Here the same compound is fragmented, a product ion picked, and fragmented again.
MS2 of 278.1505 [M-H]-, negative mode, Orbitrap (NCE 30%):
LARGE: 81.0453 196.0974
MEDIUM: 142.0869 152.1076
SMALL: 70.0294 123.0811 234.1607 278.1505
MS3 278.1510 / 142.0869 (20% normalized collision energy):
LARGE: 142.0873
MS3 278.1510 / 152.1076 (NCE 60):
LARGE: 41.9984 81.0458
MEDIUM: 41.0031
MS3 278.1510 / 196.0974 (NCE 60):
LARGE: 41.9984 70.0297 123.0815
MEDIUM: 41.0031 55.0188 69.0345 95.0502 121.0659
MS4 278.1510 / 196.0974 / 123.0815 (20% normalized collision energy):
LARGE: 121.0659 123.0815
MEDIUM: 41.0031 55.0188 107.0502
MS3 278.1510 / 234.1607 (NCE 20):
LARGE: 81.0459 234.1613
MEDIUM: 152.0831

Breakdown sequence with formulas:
C14H20N3O3-, minus C7H8N2O gives C7H12NO2-
C14H20N3O3-, minus C5H6N2O2 gives C9H14NO-
C14H20N3O3-, minus C4H6N2 gives C10H14NO3-, minus C2H3NO2 gives C8H11O-
C14H20N3O3-, minus CO2 gives C13H20N3O-
From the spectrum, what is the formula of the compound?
C14H21N3O3
What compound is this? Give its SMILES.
Cc1cnn(CCC(=O)N2CCC(CC(=O)O)CC2)c1
